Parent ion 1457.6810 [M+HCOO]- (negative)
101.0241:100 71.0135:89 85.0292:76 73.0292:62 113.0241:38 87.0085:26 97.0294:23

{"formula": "C66H108O32", "class": "Lipids and lipid-like molecules > Prenol lipids > Terpene glycosides", "groups": "ester; alcohol; glycoside", "smiles": "C1(O)C(OC2C(C)OC(OC3C(CO)OC(OCC4OC(OC(=O)C56CCC(C)(C)CC5C5=CCC7C8(C)CCC(OC9OC(CO)C(O)C(OC%10OC(CO)C(O)C(O)C%10O)C9O)C(C)(C)C8CCC7(C)C5(C)CC6)C(O)C(O)C4O)C(O)C3O)C(O)C2O)OC(CO)C(O)C1O", "instrument": "Orbitrap ID-X", "collision_energy": "NCE 60%"}
